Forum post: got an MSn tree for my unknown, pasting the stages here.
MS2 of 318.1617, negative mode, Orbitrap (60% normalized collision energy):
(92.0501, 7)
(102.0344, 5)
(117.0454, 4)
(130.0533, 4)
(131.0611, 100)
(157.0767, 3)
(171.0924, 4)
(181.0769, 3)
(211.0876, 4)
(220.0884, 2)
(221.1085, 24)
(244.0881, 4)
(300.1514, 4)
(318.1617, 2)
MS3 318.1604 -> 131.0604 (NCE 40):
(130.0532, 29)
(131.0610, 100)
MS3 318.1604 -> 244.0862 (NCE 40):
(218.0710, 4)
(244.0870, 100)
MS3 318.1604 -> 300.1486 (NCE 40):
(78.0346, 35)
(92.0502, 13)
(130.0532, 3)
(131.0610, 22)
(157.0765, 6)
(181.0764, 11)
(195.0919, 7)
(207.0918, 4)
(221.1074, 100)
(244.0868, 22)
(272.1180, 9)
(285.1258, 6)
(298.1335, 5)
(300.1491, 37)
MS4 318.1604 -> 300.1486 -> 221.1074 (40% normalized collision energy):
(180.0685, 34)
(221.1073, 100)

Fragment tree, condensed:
C20H20N3O- -(C12H13NO)-> C8H7N2-
C20H20N3O- -(C4H10O)-> C16H10N3-
C20H20N3O- -(H2O)-> C20H18N3- -(C5H5N)-> C15H13N2-
Q: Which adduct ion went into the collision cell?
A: [M-H]-
Q: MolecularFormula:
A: C20H21N3O
Q: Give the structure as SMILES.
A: CC1(C)CC(=O)C2=C(C1)Nc1ccccc1NC2c1ccccn1
